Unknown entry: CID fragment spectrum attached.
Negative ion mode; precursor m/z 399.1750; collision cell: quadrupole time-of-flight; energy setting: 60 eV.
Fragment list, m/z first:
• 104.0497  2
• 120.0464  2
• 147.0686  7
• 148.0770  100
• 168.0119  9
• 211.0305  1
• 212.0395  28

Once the [M-H]- adduct is accounted for, M = 399.1750 + 1.0073 = 400.1823 Da.
Taking C22H28N2O3S from the 107 candidates at 10 ppm (+0.5 ppm error, RDBE 10).
Here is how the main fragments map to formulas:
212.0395 C9H10NO3S-, loss of C13H17N
168.0119 C7H6NO2S-, loss of C15H21NO
148.0770 C9H10NO-, loss of C13H17NO2S
147.0686 C9H9NO-, loss of C13H18NO2S
Substructure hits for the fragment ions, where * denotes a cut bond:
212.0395 *S(=O)(=O)c1ccc(CNC(C)=O)cc1
148.0770 *c1ccc(CNC(C)=O)cc1
147.0686 *c1ccc(CNC(C)=O)cc1
Structure: CC(=O)NCc1ccc(S(=O)(=O)NCC2(c3ccccc3)CCCCC2)cc1 (C22H28N2O3S).
